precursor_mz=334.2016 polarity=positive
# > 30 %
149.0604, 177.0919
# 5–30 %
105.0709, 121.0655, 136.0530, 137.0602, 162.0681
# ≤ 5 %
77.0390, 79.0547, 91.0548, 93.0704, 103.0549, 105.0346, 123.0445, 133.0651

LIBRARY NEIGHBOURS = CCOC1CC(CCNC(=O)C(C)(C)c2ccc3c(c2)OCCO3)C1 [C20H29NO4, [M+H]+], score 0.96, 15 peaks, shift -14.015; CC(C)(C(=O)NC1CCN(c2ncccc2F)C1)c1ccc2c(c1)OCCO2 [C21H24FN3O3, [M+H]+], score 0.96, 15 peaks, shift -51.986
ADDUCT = [M+H]+
FORMULA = C19H27NO4
SMILES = C1COc2cc(C(C)(C)C(=O)NC3CCOC(C)(C)C3)ccc2O1
INSTRUMENT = Bruker timsTOF Pro 2
COLLISION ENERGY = 60 eV
CCS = 182.0
